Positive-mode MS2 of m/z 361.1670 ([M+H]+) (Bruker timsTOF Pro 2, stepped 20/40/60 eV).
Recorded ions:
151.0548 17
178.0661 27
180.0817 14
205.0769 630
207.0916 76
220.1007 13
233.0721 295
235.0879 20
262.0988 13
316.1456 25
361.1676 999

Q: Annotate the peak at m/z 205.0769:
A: C14H9N2+
Q: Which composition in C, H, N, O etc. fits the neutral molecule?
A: C21H20N4O2
Q: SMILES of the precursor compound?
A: NC(=O)C1CCN(C(=O)c2cc(-c3ccncc3)nc3ccccc23)CC1
